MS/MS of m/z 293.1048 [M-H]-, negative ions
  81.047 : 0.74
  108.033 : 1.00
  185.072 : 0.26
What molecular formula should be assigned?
C16H14N4O2
Give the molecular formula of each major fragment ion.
185.072 C11H9N2O-, 108.033 C5H4N2O-, 81.047 C4H5N2-
Structural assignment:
Cc1[nH]ncc1C(=O)Nc1ccc(Oc2ccccc2)nc1
What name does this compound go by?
5-methyl-N-(6-phenoxypyridin-3-yl)-1H-pyrazole-4-carboxamide
Which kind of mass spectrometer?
Bruker timsTOF Pro 2
CE:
40 eV
CCS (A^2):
179.1
